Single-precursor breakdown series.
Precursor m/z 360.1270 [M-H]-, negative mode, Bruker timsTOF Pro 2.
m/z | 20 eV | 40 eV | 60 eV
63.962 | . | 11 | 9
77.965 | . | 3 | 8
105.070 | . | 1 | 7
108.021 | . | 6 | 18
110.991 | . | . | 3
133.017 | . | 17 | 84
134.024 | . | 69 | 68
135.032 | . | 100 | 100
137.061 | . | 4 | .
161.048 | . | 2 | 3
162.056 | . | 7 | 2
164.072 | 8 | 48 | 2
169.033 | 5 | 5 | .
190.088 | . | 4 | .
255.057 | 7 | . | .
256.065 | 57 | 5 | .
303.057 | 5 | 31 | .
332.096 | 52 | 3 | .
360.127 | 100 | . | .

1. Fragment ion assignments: 332.096 C17H18NO4S-, 303.057 C15H13NO4S-, 256.065 C11H14NO4S-, 164.072 C9H10NO2-, 108.021 C6H4O2-, 63.962 O2S-
2. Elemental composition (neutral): C19H23NO4S
3. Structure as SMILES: CCOc1ccc2c(c1)C(NS(=O)(=O)Cc1ccccc1C)CCO2
4. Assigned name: N-(6-ethoxy-3,4-dihydro-2H-1-benzopyran-4-yl)-1-(2-methylphenyl)methanesulfonamide
